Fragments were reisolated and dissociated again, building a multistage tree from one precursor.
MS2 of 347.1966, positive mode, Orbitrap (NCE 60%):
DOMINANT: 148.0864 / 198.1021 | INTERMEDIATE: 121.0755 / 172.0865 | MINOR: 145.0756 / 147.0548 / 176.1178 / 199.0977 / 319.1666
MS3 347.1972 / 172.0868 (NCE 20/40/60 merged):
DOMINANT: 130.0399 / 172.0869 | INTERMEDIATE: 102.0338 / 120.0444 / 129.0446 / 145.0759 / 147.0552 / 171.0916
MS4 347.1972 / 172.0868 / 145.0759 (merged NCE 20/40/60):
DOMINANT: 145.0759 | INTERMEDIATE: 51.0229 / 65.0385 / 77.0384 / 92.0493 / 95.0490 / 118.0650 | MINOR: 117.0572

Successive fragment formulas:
C20H23N6+, minus C10H13N3 gives C10H10N3+, minus CHN gives C9H9N2+
- What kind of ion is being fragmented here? [M+H]+
- Formula: C20H22N6
- What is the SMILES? C1CN(c2cnc3ccccc3n2)CCN1c1cc(C2CCC2)ncn1
- Annotated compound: 2-[4-(6-Cyclobutylpyrimidin-4-yl)piperazin-1-yl]quinoxaline
